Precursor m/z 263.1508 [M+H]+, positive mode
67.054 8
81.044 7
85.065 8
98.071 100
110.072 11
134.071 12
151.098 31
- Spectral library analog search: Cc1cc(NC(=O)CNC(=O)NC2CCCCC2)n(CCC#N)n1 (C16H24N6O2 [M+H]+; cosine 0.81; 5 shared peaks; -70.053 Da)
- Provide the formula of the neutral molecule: C13H18N4O2
- Which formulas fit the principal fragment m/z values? 151.098 C7H11N4+; 134.071 C7H8N3+; 98.071 C4H8N3+
- Canonical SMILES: Cc1cc(NC(=O)C2CCOCC2)n(CCC#N)n1
- Which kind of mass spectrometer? Bruker timsTOF Pro 2
- Collision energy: 40 eV
- Collision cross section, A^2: 162.6
